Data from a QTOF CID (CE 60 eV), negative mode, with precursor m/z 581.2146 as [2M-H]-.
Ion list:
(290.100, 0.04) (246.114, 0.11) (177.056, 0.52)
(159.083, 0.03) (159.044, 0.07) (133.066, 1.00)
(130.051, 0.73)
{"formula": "C15H17NO5", "fragments": "246.114 C14H16NO3-, 177.056 C10H9O3-, 159.083 C11H11O-, 159.044 C10H7O2-, 133.066 C9H9O-, 130.051 C5H8NO3-", "smiles": "O=C(O)C1COCCN1C(=O)C1CCOc2ccccc21"}
